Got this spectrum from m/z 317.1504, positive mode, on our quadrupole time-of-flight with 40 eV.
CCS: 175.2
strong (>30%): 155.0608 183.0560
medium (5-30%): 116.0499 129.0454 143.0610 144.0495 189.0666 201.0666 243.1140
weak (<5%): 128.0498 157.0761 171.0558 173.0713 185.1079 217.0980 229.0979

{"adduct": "[M+H]+", "formula": "C17H20N2O4", "fragments": "183.0560 C11H7N2O+, 155.0608 C10H7N2+, 143.0610 C9H7N2+", "rdbe": "9", "smiles": "CCOC(=O)c1cc(NC(=O)COC(C)C)c2ccccc2n1"}
